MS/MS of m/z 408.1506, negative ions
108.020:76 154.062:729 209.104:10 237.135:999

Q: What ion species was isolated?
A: [M+HCOO]-
Q: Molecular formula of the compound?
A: C14H20F3N5O3
Q: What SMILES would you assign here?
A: CCOC(=O)c1c[nH]n(C2CCN(C(=O)NCC(F)(F)F)CC2)c1=N
Q: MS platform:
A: Bruker timsTOF Pro 2
Q: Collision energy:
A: 40 eV
Q: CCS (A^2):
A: 193.2
